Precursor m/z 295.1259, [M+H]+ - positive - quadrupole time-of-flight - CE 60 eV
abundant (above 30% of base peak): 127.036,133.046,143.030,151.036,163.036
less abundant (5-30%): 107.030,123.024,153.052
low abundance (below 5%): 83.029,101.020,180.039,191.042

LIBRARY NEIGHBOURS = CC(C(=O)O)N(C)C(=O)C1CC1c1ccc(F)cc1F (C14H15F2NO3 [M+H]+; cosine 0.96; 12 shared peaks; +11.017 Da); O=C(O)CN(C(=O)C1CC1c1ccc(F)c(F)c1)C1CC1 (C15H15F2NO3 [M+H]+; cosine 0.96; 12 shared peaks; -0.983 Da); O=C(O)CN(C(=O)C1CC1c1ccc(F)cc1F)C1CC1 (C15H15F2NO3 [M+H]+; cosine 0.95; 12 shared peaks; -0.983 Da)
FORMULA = C15H16F2N2O2
SMILES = CC1(C(N)=O)CN(C(=O)C2CC2c2ccc(F)cc2F)C1
